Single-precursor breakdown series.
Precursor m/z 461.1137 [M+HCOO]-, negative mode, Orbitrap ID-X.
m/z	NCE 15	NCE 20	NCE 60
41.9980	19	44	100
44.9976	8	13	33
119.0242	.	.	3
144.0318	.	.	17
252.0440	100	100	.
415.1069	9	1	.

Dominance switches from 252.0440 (C10H10N3O3S-) to 41.9980 (CNO-) across the collision energy range.
Product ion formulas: 252.0440 C10H10N3O3S-, 41.9980 CNO-. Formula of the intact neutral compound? C19H20N4O5S. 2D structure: COc1ccccc1CNC(=O)c1nnc(-c2ccc(S(=O)(=O)N(C)C)cc2)o1. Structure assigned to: 5-[4-(DIMETHYLSULFAMOYL)PHENYL]-N-[(2-METHOXYPHENYL)METHYL]-1,3,4-OXADIAZOLE-2-CARBOXAMIDE.
